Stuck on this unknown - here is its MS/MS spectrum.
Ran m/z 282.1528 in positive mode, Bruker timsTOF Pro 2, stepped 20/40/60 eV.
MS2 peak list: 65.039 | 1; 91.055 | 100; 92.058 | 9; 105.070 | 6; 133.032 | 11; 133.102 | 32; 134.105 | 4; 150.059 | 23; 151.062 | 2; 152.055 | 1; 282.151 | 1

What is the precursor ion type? [M+H]+. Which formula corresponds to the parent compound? C15H23NO2S. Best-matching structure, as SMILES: c1ccccc1C(NCC1CCS(=O)(=O)C1)C(C)C.
